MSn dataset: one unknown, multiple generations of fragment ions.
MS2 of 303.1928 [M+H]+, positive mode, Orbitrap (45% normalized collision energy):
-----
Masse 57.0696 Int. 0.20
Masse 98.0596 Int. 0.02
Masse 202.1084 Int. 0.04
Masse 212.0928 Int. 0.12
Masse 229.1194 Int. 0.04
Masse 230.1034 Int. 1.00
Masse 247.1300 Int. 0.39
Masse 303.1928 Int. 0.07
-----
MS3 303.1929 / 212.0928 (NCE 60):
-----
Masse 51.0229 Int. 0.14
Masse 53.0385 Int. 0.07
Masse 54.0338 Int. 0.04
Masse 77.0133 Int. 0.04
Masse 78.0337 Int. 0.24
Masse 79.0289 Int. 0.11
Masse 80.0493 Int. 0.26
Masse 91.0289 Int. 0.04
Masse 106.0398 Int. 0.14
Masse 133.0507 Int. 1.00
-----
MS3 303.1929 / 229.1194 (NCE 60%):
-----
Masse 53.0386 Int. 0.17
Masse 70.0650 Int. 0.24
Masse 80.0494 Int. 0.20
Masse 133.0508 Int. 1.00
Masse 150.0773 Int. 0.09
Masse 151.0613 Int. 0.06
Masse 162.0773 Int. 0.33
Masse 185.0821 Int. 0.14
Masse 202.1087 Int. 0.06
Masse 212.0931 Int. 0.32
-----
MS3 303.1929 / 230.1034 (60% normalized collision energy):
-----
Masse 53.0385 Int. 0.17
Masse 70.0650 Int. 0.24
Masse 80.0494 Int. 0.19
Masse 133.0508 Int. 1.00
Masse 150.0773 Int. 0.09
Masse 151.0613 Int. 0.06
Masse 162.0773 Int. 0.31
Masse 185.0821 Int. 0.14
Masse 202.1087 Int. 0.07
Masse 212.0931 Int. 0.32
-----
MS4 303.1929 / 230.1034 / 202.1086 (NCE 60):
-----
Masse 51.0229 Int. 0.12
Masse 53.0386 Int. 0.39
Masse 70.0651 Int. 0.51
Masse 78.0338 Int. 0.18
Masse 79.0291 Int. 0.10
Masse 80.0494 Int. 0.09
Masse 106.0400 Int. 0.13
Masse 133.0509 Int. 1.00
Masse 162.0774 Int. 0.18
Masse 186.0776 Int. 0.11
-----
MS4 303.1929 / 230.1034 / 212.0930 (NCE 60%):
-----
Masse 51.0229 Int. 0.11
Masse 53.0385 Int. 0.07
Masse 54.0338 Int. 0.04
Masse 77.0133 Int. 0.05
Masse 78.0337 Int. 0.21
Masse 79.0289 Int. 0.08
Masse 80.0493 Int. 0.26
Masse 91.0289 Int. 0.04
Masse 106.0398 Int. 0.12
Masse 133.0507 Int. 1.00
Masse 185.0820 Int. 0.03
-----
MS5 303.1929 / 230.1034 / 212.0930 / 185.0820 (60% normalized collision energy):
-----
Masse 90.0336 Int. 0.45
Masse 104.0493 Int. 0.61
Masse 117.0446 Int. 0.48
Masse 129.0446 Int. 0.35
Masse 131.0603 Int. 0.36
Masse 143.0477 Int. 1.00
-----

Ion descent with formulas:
C15H23N6O+, minus C4H13NO gives C11H10N5+
C15H23N6O+, minus C4H10O gives C11H13N6+
C15H23N6O+, minus C4H11N gives C11H12N5O+, minus CO gives C10H12N5+
C15H23N6O+, minus C4H11N gives C11H12N5O+, minus H2O gives C11H10N5+, minus CHN gives C10H9N4+
{"formula": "C15H22N6O", "smiles": "Cn1ncc2c(N3CCC(C(=O)NC(C)(C)C)C3)ncnc21"}
